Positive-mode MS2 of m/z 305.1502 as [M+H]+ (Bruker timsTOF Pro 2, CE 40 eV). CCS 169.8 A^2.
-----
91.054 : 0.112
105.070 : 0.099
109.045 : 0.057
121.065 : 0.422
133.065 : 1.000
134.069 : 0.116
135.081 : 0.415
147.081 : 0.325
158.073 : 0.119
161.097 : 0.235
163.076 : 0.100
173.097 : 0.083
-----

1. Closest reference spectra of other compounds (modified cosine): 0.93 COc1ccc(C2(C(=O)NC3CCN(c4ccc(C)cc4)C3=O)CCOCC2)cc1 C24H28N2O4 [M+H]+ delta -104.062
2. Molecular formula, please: C16H20N2O4
3. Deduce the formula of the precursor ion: C16H21N2O4+
4. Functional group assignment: methoxy, benzene ring
5. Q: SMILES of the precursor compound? COCc1noc(C2(c3ccc(OC)cc3)CCOCC2)n1
